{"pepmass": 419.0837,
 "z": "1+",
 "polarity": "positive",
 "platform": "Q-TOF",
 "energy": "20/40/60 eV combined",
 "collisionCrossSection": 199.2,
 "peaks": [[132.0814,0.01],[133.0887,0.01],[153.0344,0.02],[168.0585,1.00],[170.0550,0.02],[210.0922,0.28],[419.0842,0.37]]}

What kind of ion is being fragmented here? [M+H]+
Empirical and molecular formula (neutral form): C20H19ClN2O4S
Double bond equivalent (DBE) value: 12
Structural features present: aniline nitrogen; sulfonamide; benzene ring; piperazine; aryl chloride
Propose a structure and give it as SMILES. c1cc(S(=O)(=O)N2CCN(c3ccc(C)c(Cl)c3)CC2)cc2ccc(=O)oc12
What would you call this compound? 6-{[4-(3-chloro-4-methylphenyl)piperazin-1-yl]sulfonyl}-2H-chromen-2-one
